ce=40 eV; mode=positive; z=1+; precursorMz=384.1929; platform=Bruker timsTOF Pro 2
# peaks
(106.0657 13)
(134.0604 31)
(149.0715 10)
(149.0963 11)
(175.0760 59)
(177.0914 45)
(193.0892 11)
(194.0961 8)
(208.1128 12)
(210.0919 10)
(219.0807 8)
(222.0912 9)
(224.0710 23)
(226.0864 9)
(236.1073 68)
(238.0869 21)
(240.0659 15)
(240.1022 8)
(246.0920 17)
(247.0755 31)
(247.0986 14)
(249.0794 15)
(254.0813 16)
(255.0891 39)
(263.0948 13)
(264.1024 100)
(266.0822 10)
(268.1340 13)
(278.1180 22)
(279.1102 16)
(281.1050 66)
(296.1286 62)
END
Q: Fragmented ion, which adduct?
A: [M+H]+
Q: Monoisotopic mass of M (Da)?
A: 383.1845
Q: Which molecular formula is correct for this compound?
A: C21H25N3O4
Q: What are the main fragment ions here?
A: 296.1286 C18H18NO3+; 264.1024 C17H14NO2+; 236.1073 C16H14NO+; 177.0914 C11H13O2+; 175.0760 C11H11O2+
Q: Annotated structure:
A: COc1cc(CNc2cccc(C(=O)N(C)CC(N)=O)c2)c2c(c1)CC(C)O2
